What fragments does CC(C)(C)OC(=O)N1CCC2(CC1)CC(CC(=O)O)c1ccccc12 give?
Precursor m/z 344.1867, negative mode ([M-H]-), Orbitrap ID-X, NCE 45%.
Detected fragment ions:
41.9980:5[CNO-] 57.0340:20[C3H5O-] 73.0652:28[C4H9O-] 200.1435:5[C14H18N-] 242.1176:6[C15H16NO2-] 244.1332:100[C15H18NO2-] 344.1858:7[C20H26NO4-]
